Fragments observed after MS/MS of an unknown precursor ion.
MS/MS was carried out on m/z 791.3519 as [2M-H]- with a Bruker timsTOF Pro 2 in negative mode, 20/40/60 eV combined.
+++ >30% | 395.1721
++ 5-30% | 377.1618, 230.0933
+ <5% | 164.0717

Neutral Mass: 396.1798
Precursor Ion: C42H47N8O8-
Fragments: 395.1721 C21H23N4O4-; 377.1618 C21H21N4O3-; 230.0933 C12H12N3O2-
Formula: C21H24N4O4
Smiles: Cc1nc2c(c(C)c1CCC(=O)Nc1cccc(CCC(=O)O)c1)c(=O)[nH]n2C
